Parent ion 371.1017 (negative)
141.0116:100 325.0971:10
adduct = [M+HCOO]-
formula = C15H19ClN2O4
precursor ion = C16H20ClN2O6-
fragments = 325.0971 C15H18ClN2O4-; 141.0116 C7H6ClO-
neutral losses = CH2O2 (formic acid from the adduct) to 325.0971
groups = amide, methoxy, benzene ring, pyrrolidine, aryl chloride
smiles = COC1CC(C(N)=O)N(C(=O)COc2ccc(Cl)cc2C)C1
instrument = Bruker timsTOF Pro 2
collision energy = 20 eV
ccs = 187.3
